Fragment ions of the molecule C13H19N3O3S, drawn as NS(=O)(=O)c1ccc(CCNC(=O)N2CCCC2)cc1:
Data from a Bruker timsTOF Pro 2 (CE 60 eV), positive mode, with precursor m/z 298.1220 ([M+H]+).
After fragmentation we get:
strong (>30%): 103.055 [C8H7+] 98.060 [C5H8NO+] 91.055 [C7H7+] 77.039 [C6H5+] 72.081 [C4H10N+]
medium (5-30%): 120.081 [C8H10N+] 119.073 [C8H9N+] 119.049 118.066 [C8H8N+] 107.049 105.070 [C8H9+] 70.065 [C4H8N+]
CCS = 162.3
